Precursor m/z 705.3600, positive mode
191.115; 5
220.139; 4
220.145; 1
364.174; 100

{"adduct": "[2M+Na]+", "formula": "C18H23N5O2", "smiles": "CN1CCCC1C(=O)NCC1CN(C(=O)c2n[nH]c3ccccc23)C1", "instrument": "Bruker timsTOF Pro 2", "collision_energy": "20/40/60 eV combined", "ccs": "264.8"}
